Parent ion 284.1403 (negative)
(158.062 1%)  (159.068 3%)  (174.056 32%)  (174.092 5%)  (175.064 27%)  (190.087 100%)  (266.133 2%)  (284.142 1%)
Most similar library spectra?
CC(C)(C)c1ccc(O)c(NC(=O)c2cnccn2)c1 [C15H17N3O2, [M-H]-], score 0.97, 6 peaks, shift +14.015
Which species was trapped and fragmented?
[M-H]-
Formula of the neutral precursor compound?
C16H19N3O2
What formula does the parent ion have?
C16H18N3O2-
Neutral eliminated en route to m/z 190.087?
C5H6N2
What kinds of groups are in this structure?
amide, phenol, benzene ring
Connectivity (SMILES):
Cc1cnc(C(=O)Nc2cc(C(C)(C)C)ccc2O)cn1
Which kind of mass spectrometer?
Bruker timsTOF Pro 2
CE:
40 eV
CCS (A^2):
248.5
